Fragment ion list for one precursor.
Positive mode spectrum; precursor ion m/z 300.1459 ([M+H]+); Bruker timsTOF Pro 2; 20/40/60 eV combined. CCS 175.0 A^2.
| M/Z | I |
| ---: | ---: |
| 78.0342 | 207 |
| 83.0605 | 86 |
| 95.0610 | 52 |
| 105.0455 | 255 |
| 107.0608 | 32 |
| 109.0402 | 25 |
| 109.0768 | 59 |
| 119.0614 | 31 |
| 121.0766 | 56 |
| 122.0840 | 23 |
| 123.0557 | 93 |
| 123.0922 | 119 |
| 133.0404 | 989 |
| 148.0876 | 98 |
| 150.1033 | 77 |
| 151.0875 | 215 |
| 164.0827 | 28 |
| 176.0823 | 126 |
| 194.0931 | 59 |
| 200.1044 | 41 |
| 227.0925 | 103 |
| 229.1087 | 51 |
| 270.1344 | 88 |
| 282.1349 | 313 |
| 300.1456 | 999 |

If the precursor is [M+H]+, then M = 300.1459 - 1.0073 = 299.1386 Da.
Of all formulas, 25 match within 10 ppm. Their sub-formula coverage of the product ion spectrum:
C15H17N5O2 +1.3 ppm, 100%
C12H18FN5O3 -2.5 ppm, 95%
C13H22N3O3P -4.2 ppm, 94%
Best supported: C15H17N5O2, mass error +1.3 ppm, RDBE 10.
Subformula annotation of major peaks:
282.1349 C15H16N5O+, loss of water (H2O)
151.0875 C8H11N2O+, loss of C7H7N3O
133.0404 C7H5N2O+, loss of C8H13N3O
105.0455 C6H5N2+, loss of C9H13N3O2
78.0342 C5H4N+, loss of C10H14N4O2
Portions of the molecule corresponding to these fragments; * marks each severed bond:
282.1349 *CCC(NC(=O)c1cc(C#N)cn1C)C(*)c1nccn1C
151.0875 *C1CCOC1c1nccn1C
133.0404 *C(=O)c1cc(C#N)cn1C
105.0455 *c1cc(C#N)cn1C
Compound: n1(C)cc(C#N)cc1C(=O)NC1CCOC1c1nccn1C; Formula: C15H17N5O2
